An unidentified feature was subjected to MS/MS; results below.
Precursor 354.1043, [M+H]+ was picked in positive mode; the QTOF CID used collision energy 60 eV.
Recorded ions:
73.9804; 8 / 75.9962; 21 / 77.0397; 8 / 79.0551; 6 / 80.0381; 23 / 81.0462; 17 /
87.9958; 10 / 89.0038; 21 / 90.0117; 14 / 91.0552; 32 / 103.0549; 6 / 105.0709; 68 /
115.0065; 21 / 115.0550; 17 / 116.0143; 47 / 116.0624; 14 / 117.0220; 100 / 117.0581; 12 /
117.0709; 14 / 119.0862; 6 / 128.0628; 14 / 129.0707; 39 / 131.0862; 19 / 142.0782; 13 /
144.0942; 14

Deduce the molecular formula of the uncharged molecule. C16H20ClN3O2S. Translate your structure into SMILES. Cc1ccccc1C1CC(C)N(S(=O)(=O)c2c(Cl)cnn2C)C1. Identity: 4-chloro-1-methyl-5-{[2-methyl-4-(2-methylphenyl)pyrrolidin-1-yl]sulfonyl}-1H-pyrazole.
